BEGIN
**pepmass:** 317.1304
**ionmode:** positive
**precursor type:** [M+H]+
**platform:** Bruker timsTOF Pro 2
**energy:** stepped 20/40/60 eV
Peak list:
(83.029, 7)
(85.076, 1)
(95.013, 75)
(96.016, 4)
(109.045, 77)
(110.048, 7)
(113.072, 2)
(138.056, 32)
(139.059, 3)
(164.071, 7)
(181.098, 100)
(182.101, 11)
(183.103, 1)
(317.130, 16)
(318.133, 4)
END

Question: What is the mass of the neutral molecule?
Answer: 316.1223
Question: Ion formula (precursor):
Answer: C17H18FN2O3+
Question: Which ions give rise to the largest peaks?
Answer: 109.045 C7H6F+, 95.013 C5H3O2+
Question: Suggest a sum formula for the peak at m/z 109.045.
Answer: C7H6F+
Question: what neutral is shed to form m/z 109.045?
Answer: C10H12N2O3
Question: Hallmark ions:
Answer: 109.045 = fluorobenzyl
Question: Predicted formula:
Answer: C17H17FN2O3
Question: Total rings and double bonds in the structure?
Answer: 10
Question: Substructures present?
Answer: amide; benzene ring; piperazine; furan; aryl fluoride
Question: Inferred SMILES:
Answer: C1CN(C(=O)c2ccco2)CCN1C(=O)Cc1ccccc1F
